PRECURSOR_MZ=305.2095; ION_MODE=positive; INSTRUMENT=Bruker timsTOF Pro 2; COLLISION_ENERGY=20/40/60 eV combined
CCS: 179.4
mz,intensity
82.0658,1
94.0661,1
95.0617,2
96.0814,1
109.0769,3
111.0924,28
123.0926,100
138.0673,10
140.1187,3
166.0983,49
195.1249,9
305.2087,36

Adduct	[M+H]+
Neutral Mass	304.2012
Precursor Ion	C15H25N6O+
Fragments	166.0983 C8H12N3O+, 123.0926 C7H11N2+, 111.0924 C6H11N2+
Formula	C15H24N6O
Rdbe	7
Groups	urea; pyrazole
Smiles	CCn1nc(C)c(NC(=O)NCc2c(C)nn(C)c2C)c1C
Name	3-(1-ethyl-3,5-dimethyl-1H-pyrazol-4-yl)-1-[(1,3,5-trimethyl-1H-pyrazol-4-yl)methyl]urea
